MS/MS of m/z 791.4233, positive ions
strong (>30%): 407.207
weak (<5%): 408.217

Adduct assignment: [2M+Na]+
Exact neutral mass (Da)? 384.2161
What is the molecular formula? C21H28N4O3
Instrument: Bruker timsTOF Pro 2
Which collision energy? 60 eV
CCS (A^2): 284.4
